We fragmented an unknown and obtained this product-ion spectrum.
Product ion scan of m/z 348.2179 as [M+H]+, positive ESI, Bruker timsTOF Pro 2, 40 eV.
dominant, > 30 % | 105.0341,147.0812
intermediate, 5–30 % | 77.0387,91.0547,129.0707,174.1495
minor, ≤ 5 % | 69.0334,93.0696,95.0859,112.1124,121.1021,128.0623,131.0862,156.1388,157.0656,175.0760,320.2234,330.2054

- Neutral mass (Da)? 347.2097
- Annotated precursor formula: C20H30NO4+
- Assign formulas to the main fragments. 147.0812 C10H11O+; 129.0707 C10H9+; 105.0341 C7H5O+
- Ion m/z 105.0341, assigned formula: C7H5O+
- From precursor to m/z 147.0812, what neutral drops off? C10H19NO3
- What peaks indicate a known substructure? 77.0387 = phenyl
- Neutral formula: C20H29NO4
- How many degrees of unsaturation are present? 7
- Groups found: amide; alcohol; benzene ring; piperidine
- What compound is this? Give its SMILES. O=C(N1CCC(CCO)(CCO)CC1)C1(c2ccccc2)CCCO1
